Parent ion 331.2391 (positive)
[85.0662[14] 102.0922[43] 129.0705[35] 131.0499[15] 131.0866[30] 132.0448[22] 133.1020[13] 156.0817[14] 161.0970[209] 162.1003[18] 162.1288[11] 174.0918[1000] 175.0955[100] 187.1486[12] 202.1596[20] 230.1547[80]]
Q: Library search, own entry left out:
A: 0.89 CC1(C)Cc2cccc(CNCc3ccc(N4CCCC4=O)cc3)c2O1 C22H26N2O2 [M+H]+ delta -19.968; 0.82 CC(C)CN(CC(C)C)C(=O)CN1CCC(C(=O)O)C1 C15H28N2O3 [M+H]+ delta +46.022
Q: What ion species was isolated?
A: [M+H]+
Q: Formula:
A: C20H30N2O2
Q: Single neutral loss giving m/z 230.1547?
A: C5H11NO
Q: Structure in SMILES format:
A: CC(C)(C)c1ccc(C2CCCN2C(=O)NCC2CCOC2)cc1
Q: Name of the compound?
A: 2-(4-tert-butylphenyl)-N-[(oxolan-3-yl)methyl]pyrrolidine-1-carboxamide
Q: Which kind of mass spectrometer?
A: Bruker timsTOF Pro 2
Q: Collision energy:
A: 40 eV
